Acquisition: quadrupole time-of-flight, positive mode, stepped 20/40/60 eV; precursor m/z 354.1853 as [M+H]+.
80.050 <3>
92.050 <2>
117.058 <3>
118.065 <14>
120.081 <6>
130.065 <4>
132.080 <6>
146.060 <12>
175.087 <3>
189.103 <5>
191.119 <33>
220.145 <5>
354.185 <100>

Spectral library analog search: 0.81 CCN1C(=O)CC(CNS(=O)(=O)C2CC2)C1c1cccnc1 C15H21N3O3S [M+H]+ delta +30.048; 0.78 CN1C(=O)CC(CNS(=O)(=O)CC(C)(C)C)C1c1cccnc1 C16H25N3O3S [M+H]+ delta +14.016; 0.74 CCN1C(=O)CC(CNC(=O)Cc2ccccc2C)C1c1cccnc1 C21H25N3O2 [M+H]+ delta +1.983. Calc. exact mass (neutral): 353.1773. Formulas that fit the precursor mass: C17H27N3O3S (+2.0 ppm), C16H29ClFNO4 (+3.1 ppm), C13H26F2N5O2P (-3.4 ppm), C12H28ClN7OS (+4.4 ppm); 43 CHNOPSFCl formulas within 10 ppm. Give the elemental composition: C17H27N3O3S. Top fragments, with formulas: 191.119 C11H15N2O+; 146.060 C9H8NO+; 118.065 C8H8N+. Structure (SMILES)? c1ncccc1C1C(CNS(=O)(=O)CC(C)(C)C)CC(=O)N1CC.
